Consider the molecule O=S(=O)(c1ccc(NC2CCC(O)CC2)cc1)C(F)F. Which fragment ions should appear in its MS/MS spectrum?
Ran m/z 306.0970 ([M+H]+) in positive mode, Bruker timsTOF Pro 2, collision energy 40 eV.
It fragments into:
mass 81.0696 | rel_int 100 | ann C6H9+
mass 140.0171 | rel_int 40
mass 79.0541 | rel_int 29 | ann C6H7+
mass 93.0562 | rel_int 25
mass 208.0204 | rel_int 11
mass 99.0832 | rel_int 8
mass 108.0442 | rel_int 7
mass 140.0136 | rel_int 6
mass 158.0301 | rel_int 6
mass 77.0382 | rel_int 5 | ann C6H5+
mass 208.0246 | rel_int 3 | ann C7H8F2NO2S+
Ion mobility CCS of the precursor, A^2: 173.3
